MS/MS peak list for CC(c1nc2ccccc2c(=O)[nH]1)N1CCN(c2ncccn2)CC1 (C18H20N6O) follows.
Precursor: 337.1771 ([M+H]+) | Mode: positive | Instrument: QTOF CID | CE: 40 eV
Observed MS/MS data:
tall [>30%]: 122.072 [C6H8N3+] 148.088 [C8H10N3+] 191.130 [C10H15N4+]
medium [5-30%]: 162.091
short [<5%]: 96.056 [C4H6N3+] 96.081 [C6H10N+] 173.071 [C10H9N2O+]
